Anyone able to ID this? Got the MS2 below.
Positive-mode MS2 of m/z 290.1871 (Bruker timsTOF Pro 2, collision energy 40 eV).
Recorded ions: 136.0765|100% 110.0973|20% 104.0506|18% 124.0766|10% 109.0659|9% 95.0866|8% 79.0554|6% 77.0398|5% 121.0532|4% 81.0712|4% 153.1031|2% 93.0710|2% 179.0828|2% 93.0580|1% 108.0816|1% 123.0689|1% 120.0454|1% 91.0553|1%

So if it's [M+H]+, the molecule itself is 290.1871 - 1.0073 = 289.1798 Da.
Mass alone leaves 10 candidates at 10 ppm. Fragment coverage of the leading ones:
C9H23N9S +0.4 ppm, 78%
C16H23N3O2 +2.8 ppm, 100%
C11H24ClN7 +5.7 ppm, 78%
C9H20FN9O +8.1 ppm, 90%
C16H23N3O2 accounts for the largest share of fragment intensity and is selected (+2.8 ppm, RDBE 7).
Assigned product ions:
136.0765 C8H10NO+, loss of C8H14N2O
124.0766 C7H10NO+, loss of C9H14N2O
121.0532 C7H7NO+, loss of C9H17N2O
110.0973 C7H12N+, loss of C9H12N2O2
109.0659 C7H9O+, loss of C9H15N3O
104.0506 C7H6N+, loss of C9H18N2O2
95.0866 C7H11+, loss of C9H13N3O2
79.0554 C6H7+, loss of C10H17N3O2
77.0398 C6H5+, loss of C10H19N3O2
Verdict: COc1cc(CCNC(=O)C2NCC23CCCC3)ccn1 (formula C16H23N3O2).
